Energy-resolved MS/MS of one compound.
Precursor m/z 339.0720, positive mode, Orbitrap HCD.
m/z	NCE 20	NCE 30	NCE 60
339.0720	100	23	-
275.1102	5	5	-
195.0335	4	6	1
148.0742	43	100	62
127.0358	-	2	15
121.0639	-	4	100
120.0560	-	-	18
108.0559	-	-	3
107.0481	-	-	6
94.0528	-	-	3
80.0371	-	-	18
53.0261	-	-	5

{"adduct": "[M+H]+", "fragments": "148.0742 C7H8N4+, 127.0358 C7H5F2+, 120.0560 C6H6N3+", "formula": "C14H12F2N4O2S", "smiles": "Cc1cc2ncc(NS(=O)(=O)Cc3cc(F)ccc3F)cn2n1"}
